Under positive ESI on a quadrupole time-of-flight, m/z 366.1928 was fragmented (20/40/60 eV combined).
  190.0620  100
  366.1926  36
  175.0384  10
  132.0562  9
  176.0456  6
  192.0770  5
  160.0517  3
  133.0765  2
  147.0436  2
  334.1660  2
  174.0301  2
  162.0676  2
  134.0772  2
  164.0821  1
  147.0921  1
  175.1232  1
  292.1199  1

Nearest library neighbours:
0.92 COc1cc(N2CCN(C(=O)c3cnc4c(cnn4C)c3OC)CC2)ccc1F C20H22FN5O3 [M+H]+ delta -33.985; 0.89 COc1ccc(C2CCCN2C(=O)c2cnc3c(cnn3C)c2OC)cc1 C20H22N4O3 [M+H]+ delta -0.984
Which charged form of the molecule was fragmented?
[M+H]+
Neutral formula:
C20H23N5O2
Which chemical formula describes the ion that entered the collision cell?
C20H24N5O2+
Structural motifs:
amide; methoxy; aniline nitrogen; benzene ring; pyridine; pyrazole
Assigned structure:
COc1c(C(=O)N2CC(C)CN(C)c3ccccc32)cnc2c1cnn2C
